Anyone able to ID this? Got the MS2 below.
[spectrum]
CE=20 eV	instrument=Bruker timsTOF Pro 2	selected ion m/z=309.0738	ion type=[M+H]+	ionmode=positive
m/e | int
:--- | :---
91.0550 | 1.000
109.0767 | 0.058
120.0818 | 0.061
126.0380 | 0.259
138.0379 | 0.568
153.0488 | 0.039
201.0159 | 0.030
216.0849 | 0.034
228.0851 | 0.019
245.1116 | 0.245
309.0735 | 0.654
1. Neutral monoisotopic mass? 308.0653
2. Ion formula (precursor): C14H17N2O2S2+
3. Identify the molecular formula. C14H16N2O2S2
4. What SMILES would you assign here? O=S(=O)(Cc1ccccc1)NCc1nc(C2CC2)cs1
